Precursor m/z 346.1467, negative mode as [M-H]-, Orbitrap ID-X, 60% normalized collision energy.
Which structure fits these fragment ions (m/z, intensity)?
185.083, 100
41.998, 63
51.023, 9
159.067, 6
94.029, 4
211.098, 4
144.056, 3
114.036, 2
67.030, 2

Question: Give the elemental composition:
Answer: C17H19F2N5O
Question: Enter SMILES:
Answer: c1ncccc1-c1cc(N2CCN(C(=O)C(F)(F)CC=C)CC2)n[nH]1
